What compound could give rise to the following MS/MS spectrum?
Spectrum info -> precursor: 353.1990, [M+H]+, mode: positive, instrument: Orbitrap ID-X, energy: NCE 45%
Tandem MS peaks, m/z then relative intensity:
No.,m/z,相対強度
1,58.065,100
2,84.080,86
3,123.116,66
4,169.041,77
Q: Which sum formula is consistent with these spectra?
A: C19H29ClN2O2
Q: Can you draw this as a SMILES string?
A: CC1(C)CC(NC(=O)C(C)(C)Oc2ccc(Cl)cc2)CC(C)(C)N1
